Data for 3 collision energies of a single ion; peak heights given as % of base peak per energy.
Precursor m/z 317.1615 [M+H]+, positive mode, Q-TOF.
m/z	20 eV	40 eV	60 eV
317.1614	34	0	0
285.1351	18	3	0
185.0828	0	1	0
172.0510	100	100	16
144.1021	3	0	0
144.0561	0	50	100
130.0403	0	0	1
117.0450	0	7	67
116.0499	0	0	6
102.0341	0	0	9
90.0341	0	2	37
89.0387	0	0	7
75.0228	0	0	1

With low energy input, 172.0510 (C9H6N3O+) is the prominent product ion; with high energy input, 144.0561 (C8H6N3+) is.
- Deduce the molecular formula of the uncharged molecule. C16H20N4O3
- Identify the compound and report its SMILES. COCC1CC(OC)CN1C(=O)c1ccc(-c2ncn[nH]2)cc1
